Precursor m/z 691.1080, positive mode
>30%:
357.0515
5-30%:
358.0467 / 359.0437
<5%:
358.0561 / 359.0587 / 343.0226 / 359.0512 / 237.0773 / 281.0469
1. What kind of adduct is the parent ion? [2M+Na]+
2. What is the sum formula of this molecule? C13H13F3N2O3S
3. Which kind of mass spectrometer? Bruker timsTOF Pro 2
4. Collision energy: 20/40/60 eV combined
5. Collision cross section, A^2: 244.2
